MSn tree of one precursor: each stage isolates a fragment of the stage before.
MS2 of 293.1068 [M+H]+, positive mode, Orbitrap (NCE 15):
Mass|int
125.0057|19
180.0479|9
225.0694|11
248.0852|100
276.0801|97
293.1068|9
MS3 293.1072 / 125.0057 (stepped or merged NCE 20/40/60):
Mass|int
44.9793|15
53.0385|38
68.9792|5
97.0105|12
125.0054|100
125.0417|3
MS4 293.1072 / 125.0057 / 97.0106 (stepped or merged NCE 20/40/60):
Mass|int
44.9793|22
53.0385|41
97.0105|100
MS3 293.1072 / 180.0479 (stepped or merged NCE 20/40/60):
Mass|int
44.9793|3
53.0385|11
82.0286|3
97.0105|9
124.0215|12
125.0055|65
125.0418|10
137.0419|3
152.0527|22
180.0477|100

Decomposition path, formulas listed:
C13H17N4O2S+, minus C7H12N4O gives C6H5OS+, minus CO gives C5H5S+
C13H17N4O2S+, minus C4H7N3O gives C9H10NOS+
Identify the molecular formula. C13H16N4O2S
Please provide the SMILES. Cc1csc(C(=O)NC(C)(Cn2cccn2)C(N)=O)c1
